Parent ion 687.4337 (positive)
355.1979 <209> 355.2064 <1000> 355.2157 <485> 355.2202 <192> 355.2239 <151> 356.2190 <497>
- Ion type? [2M+Na]+
- Elemental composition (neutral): C18H28N4O2
- PRECURSOR_FORMULA: C36H56N8NaO4+
- MS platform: Bruker timsTOF Pro 2
- Energy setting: 40 eV
- Collision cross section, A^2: 268.8
